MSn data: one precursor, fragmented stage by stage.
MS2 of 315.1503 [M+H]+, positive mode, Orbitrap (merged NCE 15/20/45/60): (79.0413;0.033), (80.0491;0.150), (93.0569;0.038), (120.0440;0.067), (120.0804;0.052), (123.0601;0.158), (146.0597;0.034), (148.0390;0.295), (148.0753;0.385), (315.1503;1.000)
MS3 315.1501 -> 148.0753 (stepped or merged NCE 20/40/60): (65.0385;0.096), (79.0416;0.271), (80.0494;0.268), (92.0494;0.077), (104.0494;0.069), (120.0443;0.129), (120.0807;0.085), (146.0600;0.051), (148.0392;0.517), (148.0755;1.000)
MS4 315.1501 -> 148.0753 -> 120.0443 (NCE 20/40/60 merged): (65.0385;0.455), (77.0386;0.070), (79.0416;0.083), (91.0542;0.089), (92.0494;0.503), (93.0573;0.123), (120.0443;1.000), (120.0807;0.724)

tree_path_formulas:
C18H20FN2O2+ -(C9H10FNO)-> C9H10NO+ -(C2H4)-> C7H6NO+
Formula: C18H19FN2O2
Smiles: Cc1ccc(CNC(=O)C2CCOC2c2ccncc2)cc1F
Name: rac-(2R,3R)-N-[(3-fluoro-4-methylphenyl)methyl]-2-(pyridin-4-yl)oxolane-3-carboxamide
